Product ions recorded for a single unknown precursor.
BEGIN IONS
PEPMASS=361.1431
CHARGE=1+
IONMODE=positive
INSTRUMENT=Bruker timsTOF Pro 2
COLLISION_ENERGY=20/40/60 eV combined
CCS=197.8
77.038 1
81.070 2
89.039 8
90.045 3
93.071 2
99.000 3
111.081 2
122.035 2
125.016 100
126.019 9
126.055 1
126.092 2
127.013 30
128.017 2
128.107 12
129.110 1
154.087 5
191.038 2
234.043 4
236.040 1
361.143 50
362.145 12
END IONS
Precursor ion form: [M+H]+
Anyone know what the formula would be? C18H21ClN4O2
Best-matching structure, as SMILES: O=C(Nc1cnn(Cc2ccc(Cl)cc2)c1)N1CCC2(CCOC2)C1
